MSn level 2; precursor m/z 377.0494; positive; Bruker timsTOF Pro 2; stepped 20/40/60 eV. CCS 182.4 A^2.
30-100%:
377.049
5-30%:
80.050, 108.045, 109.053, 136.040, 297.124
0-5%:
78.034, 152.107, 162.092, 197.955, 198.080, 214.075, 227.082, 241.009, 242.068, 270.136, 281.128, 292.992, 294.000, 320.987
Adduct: [M+H]+
Molecular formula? C17H17BrN2O3
Name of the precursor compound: 4-(7-bromo-2,2-dimethyl-3,4-dihydro-2H-1,4-benzoxazine-4-carbonyl)-1-methyl-1,2-dihydropyridin-2-one
Structure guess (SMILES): Cn1ccc(C(=O)N2CC(C)(C)Oc3cc(Br)ccc32)cc1=O
